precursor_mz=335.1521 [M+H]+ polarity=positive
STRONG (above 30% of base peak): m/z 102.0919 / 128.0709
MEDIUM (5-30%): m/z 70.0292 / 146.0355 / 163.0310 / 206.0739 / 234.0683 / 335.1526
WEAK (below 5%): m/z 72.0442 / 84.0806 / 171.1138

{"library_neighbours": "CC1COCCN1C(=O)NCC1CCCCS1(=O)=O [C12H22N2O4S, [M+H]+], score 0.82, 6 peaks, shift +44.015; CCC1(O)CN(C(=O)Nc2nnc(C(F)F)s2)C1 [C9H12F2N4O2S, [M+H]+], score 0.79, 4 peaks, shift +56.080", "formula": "C16H19FN4O3", "precursor_ion": "C16H20FN4O3+", "fragments": "234.0683 C11H9FN3O2+; 128.0709 C6H10NO2+; 102.0919 C5H12NO+", "smiles": "CC1CN(C(=O)NC(C)c2nc(-c3cccc(F)c3)no2)CCO1", "instrument": "Bruker timsTOF Pro 2", "collision_energy": "20 eV", "ccs": "181.2"}
